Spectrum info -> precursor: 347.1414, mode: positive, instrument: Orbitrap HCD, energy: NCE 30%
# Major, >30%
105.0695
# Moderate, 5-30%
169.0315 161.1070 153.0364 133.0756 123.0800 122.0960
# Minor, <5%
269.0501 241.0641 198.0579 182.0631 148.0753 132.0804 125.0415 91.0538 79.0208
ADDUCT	[M+H]+
FORMULA	C18H22N2O3S
GROUPS	amide; sulfonamide; benzene ring
NAME	2-(2,5-dimethylphenylsulfonamido)-N-phenethylacetamide
SMILES	Cc1ccc(C)c(S(=O)(=O)NCC(=O)NCCc2ccccc2)c1
